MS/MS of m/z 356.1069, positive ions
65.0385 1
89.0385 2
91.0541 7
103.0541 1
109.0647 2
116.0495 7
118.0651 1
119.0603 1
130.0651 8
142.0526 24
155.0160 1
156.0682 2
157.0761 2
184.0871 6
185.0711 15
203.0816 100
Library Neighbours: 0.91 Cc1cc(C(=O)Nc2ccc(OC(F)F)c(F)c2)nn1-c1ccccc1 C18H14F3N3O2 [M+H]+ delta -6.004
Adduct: [M+H]+
Neutral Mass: 355.0991
Candidate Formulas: C11H22F4NO3PS (+0.6 ppm), C18H17N3O3S (+1.6 ppm), C13H24Cl2N3O2P (+3.7 ppm); 47 CHNOPSFCl formulas within 5 ppm
Formula: C18H17N3O3S
Fragments: 185.0711 C11H9N2O+, 184.0871 C11H10N3+, 91.0541 C7H7+
Rdbe: 12
Smiles: Cc1ccc(S(=O)(=O)NC(=O)c2cc(C)n(-c3ccccc3)n2)cc1
Instrument: Orbitrap ID-X
Collision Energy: stepped or merged NCE 15/20/60
